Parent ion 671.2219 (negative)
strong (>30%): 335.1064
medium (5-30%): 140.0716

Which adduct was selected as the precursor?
[2M-H]-
Empirical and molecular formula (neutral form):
C16H20N2O4S
Can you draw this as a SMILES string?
O=C(O)C1CC2CCC1N2S(=O)(=O)N1CCc2ccccc2C1
Instrument:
Bruker timsTOF Pro 2
Which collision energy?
40 eV
CCS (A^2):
240.1
